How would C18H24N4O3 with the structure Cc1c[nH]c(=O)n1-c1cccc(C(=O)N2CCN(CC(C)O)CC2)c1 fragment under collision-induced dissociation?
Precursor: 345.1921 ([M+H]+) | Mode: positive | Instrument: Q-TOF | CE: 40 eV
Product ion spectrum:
MZ=127.1236|INT=2 <C7H15N2+>
MZ=130.0660|INT=8 <C9H8N+>
MZ=145.0767|INT=3 <C9H9N2+>
MZ=173.0720|INT=100 <C10H9N2O+>
MZ=200.0821|INT=6 <C11H10N3O+>
MZ=201.0670|INT=99 <C11H9N2O2+>
MZ=244.1092|INT=7 <C13H14N3O2+>
MZ=270.1249|INT=3 <C15H16N3O2+>
CCS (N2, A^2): 180.6
